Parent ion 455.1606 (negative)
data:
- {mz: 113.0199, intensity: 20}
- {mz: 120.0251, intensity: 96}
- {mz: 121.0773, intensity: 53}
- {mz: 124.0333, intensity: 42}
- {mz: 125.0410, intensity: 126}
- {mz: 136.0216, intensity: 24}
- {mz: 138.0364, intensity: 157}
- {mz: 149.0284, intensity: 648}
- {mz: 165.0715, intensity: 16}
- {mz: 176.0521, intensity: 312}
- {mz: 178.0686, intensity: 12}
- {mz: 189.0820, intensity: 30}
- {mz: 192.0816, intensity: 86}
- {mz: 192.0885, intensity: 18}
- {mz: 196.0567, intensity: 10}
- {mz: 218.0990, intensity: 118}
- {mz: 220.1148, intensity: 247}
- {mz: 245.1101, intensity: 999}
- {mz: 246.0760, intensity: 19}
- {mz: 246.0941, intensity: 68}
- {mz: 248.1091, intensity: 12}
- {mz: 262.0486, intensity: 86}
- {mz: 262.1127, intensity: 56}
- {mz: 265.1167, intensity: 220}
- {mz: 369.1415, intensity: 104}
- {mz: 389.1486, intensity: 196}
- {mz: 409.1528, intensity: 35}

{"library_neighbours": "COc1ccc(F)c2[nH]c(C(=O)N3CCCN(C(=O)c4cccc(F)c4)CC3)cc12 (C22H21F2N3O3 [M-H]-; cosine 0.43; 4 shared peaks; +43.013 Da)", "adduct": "[M+HCOO]-", "candidate_formulas": "C21H22F4N2O2 (+1.6 ppm), C11H26N10O3S2 (-1.7 ppm), C14H28ClN6O4P (+6.3 ppm); 148 CHNOPSFCl formulas within 10 ppm", "formula": "C21H22F4N2O2", "fragments": "389.1486 C21H20F3N2O2-; 369.1415 C21H19F2N2O2-; 245.1101 C14H14FN2O-; 220.1148 C13H15FNO-; 218.0990 C13H13FNO-; 176.0521 C10H7FNO-; 149.0284 C8H4FNO-; 120.0251 C7H3FN-", "smiles": "CC(C)(CCC(=O)NCc1ccc(F)cc1F)C(=O)NCc1ccc(F)cc1F", "instrument": "Bruker timsTOF Pro 2", "collision_energy": "40 eV", "ccs": "203.2"}
